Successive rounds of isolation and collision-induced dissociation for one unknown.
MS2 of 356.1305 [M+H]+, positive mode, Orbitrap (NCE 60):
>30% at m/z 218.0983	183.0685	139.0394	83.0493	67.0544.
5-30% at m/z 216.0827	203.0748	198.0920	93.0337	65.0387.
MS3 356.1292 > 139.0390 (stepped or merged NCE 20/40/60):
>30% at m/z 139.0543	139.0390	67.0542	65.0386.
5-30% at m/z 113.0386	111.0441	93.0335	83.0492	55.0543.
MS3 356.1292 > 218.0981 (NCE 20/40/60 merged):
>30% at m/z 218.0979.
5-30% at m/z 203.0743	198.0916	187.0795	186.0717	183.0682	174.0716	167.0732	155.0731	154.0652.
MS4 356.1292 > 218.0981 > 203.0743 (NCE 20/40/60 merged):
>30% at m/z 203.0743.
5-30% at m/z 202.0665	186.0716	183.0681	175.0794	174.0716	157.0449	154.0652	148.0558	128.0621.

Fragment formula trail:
C20H19FNO4+ -(C13H12FNO)-> C7H7O3+
C20H19FNO4+ -(C7H6O3)-> C13H13FNO+ -(CH3)-> C12H10FNO+
1. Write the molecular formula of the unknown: C20H18FNO4
2. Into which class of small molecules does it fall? Biphenyls and derivatives
3. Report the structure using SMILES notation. COc1cccc(-c2ccc(NC(=O)C3=C(C(=O)O)CCC3)c(F)c2)c1
4. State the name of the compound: Vidofludimus
